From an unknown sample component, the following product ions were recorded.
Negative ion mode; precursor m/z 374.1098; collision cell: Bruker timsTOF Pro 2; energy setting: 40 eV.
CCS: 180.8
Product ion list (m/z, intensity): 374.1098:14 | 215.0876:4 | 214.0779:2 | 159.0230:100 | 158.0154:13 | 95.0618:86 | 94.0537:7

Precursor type [M-H]-; M(neutral) = 374.1098 + 1.0073 = 375.1171 Da.
Accurate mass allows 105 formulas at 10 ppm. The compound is C17H18FN5O2S (+1.5 ppm, 11 rings plus double bonds).
Major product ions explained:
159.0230 C5H7N2O2S-, loss of C12H10FN3
95.0618 C5H7N2-, loss of C12H10FN3O2S
Spectrum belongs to N-[5-cyclopropyl-3-(3-fluorophenyl)-1H-pyrazol-4-yl]-1,5-dimethyl-1H-pyrazole-4-sulfonamide (C17H18FN5O2S); structure given as Cc1c(S(=O)(=O)Nc2c(-c3cccc(F)c3)n[nH]c2C2CC2)cnn1C.
